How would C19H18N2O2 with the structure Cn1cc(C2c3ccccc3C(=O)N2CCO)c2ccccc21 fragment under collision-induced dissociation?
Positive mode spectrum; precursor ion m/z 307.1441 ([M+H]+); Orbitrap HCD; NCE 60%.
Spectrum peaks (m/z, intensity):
176.0705:241[C10H10NO2+] 158.0962:50 158.0598:51[C10H8NO+] 143.0726:24[C10H9N+] 133.0281:78 132.0441:999[C8H6NO+] 130.0648:50[C9H8N+] 119.0488:30[C8H7O+] 104.0491:69[C7H6N+] 103.0538:25 45.0333:58[C2H5O+]
